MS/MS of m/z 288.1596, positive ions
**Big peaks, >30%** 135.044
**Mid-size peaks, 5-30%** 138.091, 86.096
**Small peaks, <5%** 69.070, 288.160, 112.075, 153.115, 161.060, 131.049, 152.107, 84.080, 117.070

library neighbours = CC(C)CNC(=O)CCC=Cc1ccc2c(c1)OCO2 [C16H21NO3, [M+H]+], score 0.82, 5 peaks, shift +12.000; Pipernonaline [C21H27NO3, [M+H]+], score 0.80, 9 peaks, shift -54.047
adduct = [M+H]+
candidate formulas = C17H21NO3 (+0.6 ppm), C12H22ClN5O (+3.6 ppm), C11H22N5O2P (+4.2 ppm); 10 CHNOPSFCl formulas within 5 ppm
formula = C17H21NO3
fragments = 138.091 C8H12NO+, 135.044 C8H7O2+, 86.096 C5H12N+
diagnostic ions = 135.044 = methylenedioxybenzyl or methoxybenzoyl
name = Piperanine
smiles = C1CCCCN1C(=O)C=CCCc1ccc2c(c1)OCO2
main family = Piperaceae
instrument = Orbitrap ID-X
collision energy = NCE 45
